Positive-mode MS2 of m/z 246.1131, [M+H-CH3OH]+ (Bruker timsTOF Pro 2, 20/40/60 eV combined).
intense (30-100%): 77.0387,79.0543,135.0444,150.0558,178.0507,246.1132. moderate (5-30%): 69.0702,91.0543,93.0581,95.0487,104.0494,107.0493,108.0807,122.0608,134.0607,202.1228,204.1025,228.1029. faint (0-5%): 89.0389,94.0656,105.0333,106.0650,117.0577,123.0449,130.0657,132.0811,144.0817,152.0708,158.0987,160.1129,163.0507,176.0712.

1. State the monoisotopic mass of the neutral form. 277.1314
2. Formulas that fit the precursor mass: C12H20FNO5 (-1.8 ppm), C8H16F5N5 (-2.0 ppm), C15H19NO4 (+2.3 ppm), C16H15N5 (-2.6 ppm), C13H16FN5O (-6.7 ppm); 16 CHNOPSFCl formulas within 10 ppm
3. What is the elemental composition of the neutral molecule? C15H19NO4
4. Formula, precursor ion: C14H16NO3+
5. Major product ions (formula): 178.0507 C9H8NO3+; 150.0558 C8H8NO2+; 135.0444 C8H7O2+; 79.0543 C6H7+; 77.0387 C6H5+
6. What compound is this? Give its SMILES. COC1(CC(=O)Nc2ccc(C(=O)O)c(C)c2)CCC1
